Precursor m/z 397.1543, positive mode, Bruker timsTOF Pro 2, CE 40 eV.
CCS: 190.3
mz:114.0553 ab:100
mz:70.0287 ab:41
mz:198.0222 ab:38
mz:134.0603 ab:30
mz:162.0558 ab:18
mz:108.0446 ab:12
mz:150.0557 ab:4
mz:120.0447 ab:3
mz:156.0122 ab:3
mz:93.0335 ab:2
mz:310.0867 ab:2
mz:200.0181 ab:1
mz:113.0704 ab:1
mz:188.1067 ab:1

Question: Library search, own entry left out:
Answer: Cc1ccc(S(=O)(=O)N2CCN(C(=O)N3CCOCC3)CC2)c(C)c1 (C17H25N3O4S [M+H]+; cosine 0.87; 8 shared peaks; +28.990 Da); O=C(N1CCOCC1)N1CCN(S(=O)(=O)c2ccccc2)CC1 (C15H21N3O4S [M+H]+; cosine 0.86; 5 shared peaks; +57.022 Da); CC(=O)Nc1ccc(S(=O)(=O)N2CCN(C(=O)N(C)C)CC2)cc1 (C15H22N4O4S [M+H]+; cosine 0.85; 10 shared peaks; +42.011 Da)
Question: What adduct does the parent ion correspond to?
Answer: [M+H]+
Question: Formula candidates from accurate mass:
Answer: C17H24N4O5S (+0.7 ppm), C16H26ClFN2O6 (+1.7 ppm), C11H25N8O4PS (+3.3 ppm), C19H28ClF3OS (-7.9 ppm), C12H28ClF2N4O4P (-8.7 ppm); 137 CHNOPSFCl formulas within 10 ppm
Question: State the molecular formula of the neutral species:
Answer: C17H24N4O5S
Question: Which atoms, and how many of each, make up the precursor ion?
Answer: C17H25N4O5S+
Question: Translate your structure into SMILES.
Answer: O=C(C)Nc1ccc(S(=O)(=O)N2CCN(C(=O)N3CCOCC3)CC2)cc1
